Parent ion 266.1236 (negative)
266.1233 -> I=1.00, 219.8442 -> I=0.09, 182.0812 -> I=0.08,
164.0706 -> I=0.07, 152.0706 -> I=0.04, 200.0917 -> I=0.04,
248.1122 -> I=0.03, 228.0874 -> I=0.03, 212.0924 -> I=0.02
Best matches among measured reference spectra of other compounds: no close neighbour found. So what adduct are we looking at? [M-H]-. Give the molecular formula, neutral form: C10H21NO7. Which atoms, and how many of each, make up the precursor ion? C10H20NO7-. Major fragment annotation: 200.0917 C9H14NO4-; 182.0812 C9H12NO3-; 152.0706 C8H10NO2-. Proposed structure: OCC(CO)NC1CC(O)(CO)C(O)C(O)C1O. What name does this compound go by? voglibose. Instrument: Orbitrap ID-X. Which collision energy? NCE 20%.
